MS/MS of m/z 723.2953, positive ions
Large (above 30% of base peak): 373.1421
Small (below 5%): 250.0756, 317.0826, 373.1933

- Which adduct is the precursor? [2M+Na]+
- What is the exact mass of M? 350.1525
- Molecular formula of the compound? C15H22N6O2S
- Can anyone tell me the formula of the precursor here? C30H44N12NaO4S2+
- Instrument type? Bruker timsTOF Pro 2
- CE: 40 eV
- Collision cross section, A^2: 251.9
